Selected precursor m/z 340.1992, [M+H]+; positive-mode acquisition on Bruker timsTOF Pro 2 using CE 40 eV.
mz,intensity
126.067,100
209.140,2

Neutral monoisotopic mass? 339.1907
Anyone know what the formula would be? C15H25N5O4
Can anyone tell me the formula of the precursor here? C15H26N5O4+
Elucidated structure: CCOCC(=O)NC1CCCCN(Cc2nn(C)c(=O)n2C)C1=O
